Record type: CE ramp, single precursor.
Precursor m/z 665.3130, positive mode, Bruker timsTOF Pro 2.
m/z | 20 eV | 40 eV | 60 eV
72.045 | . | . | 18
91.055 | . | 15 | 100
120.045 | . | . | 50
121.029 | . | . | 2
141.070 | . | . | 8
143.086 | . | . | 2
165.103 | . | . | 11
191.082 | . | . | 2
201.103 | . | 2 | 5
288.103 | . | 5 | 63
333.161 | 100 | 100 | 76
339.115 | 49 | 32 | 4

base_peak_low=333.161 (C21H21N2O2+); base_peak_high=91.055 (C7H7+)
- Which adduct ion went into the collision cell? [2M+H]+
- Proposed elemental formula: C21H20N2O2
- Identify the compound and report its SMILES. CN(C)C(=O)c1ccc(NC(=O)Cc2cccc3ccccc23)cc1
